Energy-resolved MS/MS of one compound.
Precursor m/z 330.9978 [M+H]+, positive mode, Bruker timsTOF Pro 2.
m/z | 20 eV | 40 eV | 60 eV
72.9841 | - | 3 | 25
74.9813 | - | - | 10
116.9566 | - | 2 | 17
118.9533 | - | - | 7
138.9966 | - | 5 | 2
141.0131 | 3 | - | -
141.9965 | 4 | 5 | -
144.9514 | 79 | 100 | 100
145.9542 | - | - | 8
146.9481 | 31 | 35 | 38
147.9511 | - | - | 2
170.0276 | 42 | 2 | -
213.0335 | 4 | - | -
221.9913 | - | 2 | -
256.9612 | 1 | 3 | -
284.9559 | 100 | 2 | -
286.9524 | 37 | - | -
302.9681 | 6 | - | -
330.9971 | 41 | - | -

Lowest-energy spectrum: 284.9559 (C10H6ClN2O2S2+) on top. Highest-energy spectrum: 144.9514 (C5H2ClOS+) on top.
Question: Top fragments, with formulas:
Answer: 284.9559 C10H6ClN2O2S2+; 170.0276 C7H8NO2S+; 144.9514 C5H2ClOS+; 116.9566 C4H2ClS+
Question: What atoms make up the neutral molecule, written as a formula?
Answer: C12H11ClN2O3S2
Question: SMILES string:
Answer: CCOC(=O)c1csc(CNC(=O)c2ccc(Cl)s2)n1
